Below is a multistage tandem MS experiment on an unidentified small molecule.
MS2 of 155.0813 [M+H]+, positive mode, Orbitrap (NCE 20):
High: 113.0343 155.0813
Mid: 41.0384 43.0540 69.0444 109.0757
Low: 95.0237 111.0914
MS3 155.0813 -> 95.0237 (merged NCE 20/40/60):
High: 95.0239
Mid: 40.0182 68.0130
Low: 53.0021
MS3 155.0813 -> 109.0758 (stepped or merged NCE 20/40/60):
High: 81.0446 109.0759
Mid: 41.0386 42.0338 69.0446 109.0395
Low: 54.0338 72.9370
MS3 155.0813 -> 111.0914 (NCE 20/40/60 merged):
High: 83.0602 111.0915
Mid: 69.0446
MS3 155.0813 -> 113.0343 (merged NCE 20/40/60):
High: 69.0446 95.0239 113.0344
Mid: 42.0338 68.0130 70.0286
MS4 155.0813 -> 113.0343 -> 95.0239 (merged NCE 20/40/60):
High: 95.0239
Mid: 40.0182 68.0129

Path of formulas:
C7H11N2O2+ -(C3H8O)-> C4H3N2O+
C7H11N2O2+ -(CH2O2)-> C6H9N2+
C7H11N2O2+ -(CO2)-> C6H11N2+
C7H11N2O2+ -(C3H6)-> C4H5N2O2+ -(H2O)-> C4H3N2O+
Q: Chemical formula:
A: C7H10N2O2
Q: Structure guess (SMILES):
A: CCCn1cc(C(=O)O)cn1
Q: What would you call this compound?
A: 1-Propyl-1H-pyrazole-4-carboxylic acid
